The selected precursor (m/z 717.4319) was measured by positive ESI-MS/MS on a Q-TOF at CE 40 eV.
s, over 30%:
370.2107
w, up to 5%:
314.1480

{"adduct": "[2M+Na]+", "formula": "C19H29N3O3", "precursor_ion": "C38H58N6NaO6+", "fragments": "370.2107 C19H29N3NaO3+", "rdbe": "7", "smiles": "CCC(C)c1cc(C(=O)N2CCN(C(=O)CC3CCCC3)CC2)on1", "name": "1-{4-[3-(butan-2-yl)-1,2-oxazole-5-carbonyl]piperazin-1-yl}-2-cyclopentylethan-1-one"}
